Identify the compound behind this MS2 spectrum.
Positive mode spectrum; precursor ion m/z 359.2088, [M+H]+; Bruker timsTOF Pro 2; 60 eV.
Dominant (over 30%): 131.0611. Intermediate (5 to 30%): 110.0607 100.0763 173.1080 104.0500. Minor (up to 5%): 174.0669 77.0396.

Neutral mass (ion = [M+H]+): 359.2088 - 1.0073 = 358.2015 Da.
Candidates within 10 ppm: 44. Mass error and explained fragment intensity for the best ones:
C16H27FN4O4 -0.3 ppm, 100%
C19H26N4O3 +2.9 ppm, 100%
C12H23FN10O2 +7.2 ppm, 100%
Equal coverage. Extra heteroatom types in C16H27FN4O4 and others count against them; C19H26N4O3 stands (+2.9 ppm, RDBE 9).
Fragment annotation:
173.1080 C11H13N2+, loss of C8H14N2O3
131.0611 C8H7N2+, loss of C11H20N2O3
110.0607 C6H8NO+, loss of C13H19N3O2
104.0500 C7H6N+, loss of C12H21N3O3
100.0763 C5H10NO+, loss of C14H17N3O2
Identified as CC(=O)N1CCCC(O)(C(=O)NCc2nc3ccccc3n2C(C)C)C1 (molecular formula C19H26N4O3).
